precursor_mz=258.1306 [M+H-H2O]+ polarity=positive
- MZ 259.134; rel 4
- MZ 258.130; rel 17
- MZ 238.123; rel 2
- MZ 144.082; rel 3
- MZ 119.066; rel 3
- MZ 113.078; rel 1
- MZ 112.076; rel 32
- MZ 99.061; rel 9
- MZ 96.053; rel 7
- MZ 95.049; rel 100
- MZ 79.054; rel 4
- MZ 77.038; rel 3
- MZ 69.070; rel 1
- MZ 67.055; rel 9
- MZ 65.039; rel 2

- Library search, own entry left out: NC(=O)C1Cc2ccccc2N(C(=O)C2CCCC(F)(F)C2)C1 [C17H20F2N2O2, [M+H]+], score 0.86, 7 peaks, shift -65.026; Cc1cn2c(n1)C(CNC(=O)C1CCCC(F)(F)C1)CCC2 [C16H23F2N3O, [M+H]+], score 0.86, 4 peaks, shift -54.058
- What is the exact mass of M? 275.1333
- What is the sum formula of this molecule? C13H19F2NO3
- MS2 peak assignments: 112.076 C6H10NO+; 95.049 C6H7O+; 67.055 C5H7+
- What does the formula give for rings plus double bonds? 4
- Functional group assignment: carboxylic acid; amide
- SMILES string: O=C(NC1CCCC1C(=O)O)C1CCC(F)(F)CC1
- Which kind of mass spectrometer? Bruker timsTOF Pro 2
- Collision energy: 20/40/60 eV combined
- CCS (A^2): 157.3
